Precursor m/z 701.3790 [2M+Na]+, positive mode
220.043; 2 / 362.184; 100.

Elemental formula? C20H25N3O2. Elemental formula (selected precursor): C40H50N6NaO4+. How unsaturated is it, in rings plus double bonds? 10. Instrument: Bruker timsTOF Pro 2. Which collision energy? 60 eV. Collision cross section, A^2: 262.2.
